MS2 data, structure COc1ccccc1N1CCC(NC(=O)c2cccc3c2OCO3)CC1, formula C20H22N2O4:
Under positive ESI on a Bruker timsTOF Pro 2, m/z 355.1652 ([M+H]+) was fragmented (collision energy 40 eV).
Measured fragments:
120.0452 [4%] <C7H6NO+>
121.0542 [10%] <C7H7NO+>
130.0661 [3%] <C9H8N+>
133.0534 [4%] <C8H7NO+>
134.0608 [6%] <C8H8NO+>
135.0682 [4%] <C8H9NO+>
136.0765 [47%] <C8H10NO+>
147.0687 [3%] <C9H9NO+>
148.0764 [5%] <C9H10NO+>
149.0240 [75%] <C8H5O3+>
160.0762 [3%] <C10H10NO+>
162.0924 [29%] <C10H12NO+>
174.0921 [11%] <C11H12NO+>
175.0997 [8%] <C11H13NO+>
188.1079 [5%] <C12H14NO+>
190.1232 [100%] <C12H16NO+>
204.0661 [2%] <C11H10NO3+>
232.0980 [12%] <C13H14NO3+>
355.1655 [3%] <C20H23N2O4+>
Collision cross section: 185.0
